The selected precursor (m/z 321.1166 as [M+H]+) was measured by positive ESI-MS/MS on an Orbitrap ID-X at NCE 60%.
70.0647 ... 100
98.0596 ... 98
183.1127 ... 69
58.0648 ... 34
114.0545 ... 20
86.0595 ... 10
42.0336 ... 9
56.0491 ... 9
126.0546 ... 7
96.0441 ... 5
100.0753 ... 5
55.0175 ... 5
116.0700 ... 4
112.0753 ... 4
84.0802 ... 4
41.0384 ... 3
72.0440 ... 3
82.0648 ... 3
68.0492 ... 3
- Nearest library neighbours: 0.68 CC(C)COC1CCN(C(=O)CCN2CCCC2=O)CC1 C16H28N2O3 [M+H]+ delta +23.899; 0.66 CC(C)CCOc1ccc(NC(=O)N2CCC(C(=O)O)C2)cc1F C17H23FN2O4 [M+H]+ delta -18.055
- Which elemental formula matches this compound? C12H15F3N4O3
- Proposed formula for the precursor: C12H16F3N4O3+
- Assign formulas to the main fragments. 183.1127 C9H15N2O2+, 114.0545 C5H8NO2+, 98.0596 C5H8NO+, 70.0647 C4H8N+, 58.0648 C3H8N+
